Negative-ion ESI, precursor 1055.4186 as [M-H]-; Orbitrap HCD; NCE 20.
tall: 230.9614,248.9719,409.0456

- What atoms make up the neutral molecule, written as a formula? C52H74Cl2O18
- Classify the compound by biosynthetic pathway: Polyketides / Macrolides
- Substructure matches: ester; lactone; phenol; alcohol; methoxy; benzene ring; aryl chloride
- Please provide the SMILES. CCc1c(Cl)c(O)c(Cl)c(O)c1C(=O)OC1C(C)OC(OCC2=CC=CCC(O)C(C)=CC(CC)C(OC3OC(C)(C)C(OC(=O)C(C)C)C(O)C3O)C(C)=CC(C)=CCC(C(C)O)OC2=O)C(OC)C1O
- Proposed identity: Fidaxomicin
